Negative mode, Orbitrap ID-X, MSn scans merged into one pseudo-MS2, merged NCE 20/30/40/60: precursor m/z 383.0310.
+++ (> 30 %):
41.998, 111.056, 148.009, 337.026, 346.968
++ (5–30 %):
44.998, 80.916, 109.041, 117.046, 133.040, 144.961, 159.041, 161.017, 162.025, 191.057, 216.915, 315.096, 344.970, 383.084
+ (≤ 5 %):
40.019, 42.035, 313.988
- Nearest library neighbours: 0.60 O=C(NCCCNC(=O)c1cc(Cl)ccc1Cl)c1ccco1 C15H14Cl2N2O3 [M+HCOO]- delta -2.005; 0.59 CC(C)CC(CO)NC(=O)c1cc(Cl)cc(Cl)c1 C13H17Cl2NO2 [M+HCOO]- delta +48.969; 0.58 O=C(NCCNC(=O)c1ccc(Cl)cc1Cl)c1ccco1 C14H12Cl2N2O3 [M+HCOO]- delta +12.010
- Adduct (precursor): [M+HCOO]-
- Which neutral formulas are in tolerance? C13H20ClO2PS2 (-0.9 ppm), C14H12Cl2N4O2 (-2.8 ppm), C14H7N6O3P (+3.2 ppm), C23H5F3 (-4.5 ppm); 68 CHNOPSFCl formulas within 5 ppm
- Candidate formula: C14H12Cl2N4O2
- Substructure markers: 41.998 = cyanate
- List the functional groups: amide, benzene ring, aryl chloride
- Proposed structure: O=C(NCCNC(=O)c1ccc(Cl)cc1Cl)c1cnccn1
